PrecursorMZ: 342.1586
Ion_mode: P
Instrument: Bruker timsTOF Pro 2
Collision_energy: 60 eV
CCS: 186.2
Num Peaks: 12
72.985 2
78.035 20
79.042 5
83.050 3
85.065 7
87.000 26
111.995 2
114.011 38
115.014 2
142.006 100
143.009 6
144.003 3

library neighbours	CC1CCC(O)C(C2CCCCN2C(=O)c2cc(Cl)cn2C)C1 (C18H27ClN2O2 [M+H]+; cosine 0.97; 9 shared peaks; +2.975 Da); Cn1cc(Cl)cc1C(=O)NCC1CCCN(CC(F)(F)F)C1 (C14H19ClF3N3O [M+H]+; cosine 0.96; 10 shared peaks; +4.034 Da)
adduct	[M+H]+
neutral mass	341.1506
candidate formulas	C17H19F4N3 (-0.5 ppm), C16H24ClN3O3 (+2.1 ppm), C14H28FNO3S2 (+5.5 ppm), C10H22F2N7O2P (-8.0 ppm); 46 CHNOPSFCl formulas within 10 ppm
formula	C16H24ClN3O3
smiles	C1CN(C2CCOCC2OC)CCN1C(=O)c1cc(Cl)cn1C
